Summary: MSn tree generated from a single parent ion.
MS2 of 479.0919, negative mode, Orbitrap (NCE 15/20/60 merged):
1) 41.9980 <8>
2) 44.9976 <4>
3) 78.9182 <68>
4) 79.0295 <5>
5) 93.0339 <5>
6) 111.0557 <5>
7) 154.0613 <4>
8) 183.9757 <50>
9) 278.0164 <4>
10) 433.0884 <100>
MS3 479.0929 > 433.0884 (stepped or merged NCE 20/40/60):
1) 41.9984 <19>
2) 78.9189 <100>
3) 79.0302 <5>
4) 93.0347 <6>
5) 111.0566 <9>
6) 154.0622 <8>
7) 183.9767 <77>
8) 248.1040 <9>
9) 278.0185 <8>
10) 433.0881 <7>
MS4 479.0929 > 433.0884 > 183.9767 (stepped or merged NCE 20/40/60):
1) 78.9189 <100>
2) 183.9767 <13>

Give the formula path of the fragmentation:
C20H24BrN4O5- -(CH2O2)-> C19H22BrN4O3- -(C12H15N3O3)-> C7H7BrN-
{"adduct": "[M+HCOO]-", "formula": "C19H23BrN4O3", "smiles": "COc1nn(C)cc1C(=O)N1CCC(C(=O)Nc2ccc(Br)c(C)c2)CC1"}
